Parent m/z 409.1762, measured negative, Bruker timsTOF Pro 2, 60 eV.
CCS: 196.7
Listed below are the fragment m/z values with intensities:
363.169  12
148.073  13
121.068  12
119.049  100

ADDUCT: [M+HCOO]-
FORMULA: C22H24N2O3
NEUTRAL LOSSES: CH2O2 (formic acid from the adduct) to 363.169
GROUPS: amide; lactam; phenol; benzene ring
SMILES: Cc1ccc(CN2C(=O)CCC2C(=O)N2CCc3cc(O)ccc3C2)cc1
